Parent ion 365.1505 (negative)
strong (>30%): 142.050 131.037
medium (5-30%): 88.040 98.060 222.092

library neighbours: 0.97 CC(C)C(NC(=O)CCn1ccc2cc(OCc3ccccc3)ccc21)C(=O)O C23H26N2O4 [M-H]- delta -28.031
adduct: [M-H]-
neutral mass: 366.1580
candidate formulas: C21H22N2O4 (-0.5 ppm), C13H24ClFN6O3 (-1.3 ppm), C15H23N6O3P (+2.3 ppm), C24H21F3 (-4.8 ppm); 43 CHNOPSFCl formulas within 5 ppm
formula: C21H22N2O4
smiles: CC(NC(=O)CCn1ccc2ccc(OCc3ccccc3)cc21)C(=O)O
instrument: Orbitrap ID-X
collision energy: 30% (normalized)
